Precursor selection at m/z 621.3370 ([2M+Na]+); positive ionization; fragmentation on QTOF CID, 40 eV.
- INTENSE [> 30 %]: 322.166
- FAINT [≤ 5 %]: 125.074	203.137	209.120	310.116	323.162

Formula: C16H21N5O
Smiles: CCN1CCN(C(=O)Cc2ccncc2)CC1c1ncc[nH]1
